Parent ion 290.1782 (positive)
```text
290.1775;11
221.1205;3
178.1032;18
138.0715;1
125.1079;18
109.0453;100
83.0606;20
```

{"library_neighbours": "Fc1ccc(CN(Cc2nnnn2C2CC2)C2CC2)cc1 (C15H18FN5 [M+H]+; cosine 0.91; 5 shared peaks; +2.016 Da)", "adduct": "[M+H]+", "neutral_mass": "289.1703", "candidate_formulas": "C15H20FN5 (+2.2 ppm), C9H22F3N5O2 (-5.7 ppm), C10H23N7OS (+8.5 ppm); 8 CHNOPSFCl formulas within 10 ppm", "formula": "C15H20FN5", "precursor_ion": "C15H21FN5+", "fragments": "178.1032 C11H13FN+; 109.0453 C7H6F+", "smiles": "CCCn1nnnc1CN(Cc1ccc(F)cc1)C1CC1", "instrument": "Bruker timsTOF Pro 2", "collision_energy": "20 eV", "ccs": "169.8"}
